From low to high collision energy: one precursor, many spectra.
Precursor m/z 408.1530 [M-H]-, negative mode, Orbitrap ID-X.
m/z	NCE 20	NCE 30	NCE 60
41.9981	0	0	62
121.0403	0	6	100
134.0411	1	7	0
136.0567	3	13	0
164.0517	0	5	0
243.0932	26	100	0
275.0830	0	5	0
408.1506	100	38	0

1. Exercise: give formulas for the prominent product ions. 136.0567 C8H7FN-, 121.0403 C6H5N2O-, 41.9981 CNO-
2. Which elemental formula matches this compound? C23H21F2N3O2
3. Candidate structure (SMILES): Cc1cc(CNC(=O)c2cncc(C(=O)NCc3ccc(F)c(C)c3)c2)ccc1F
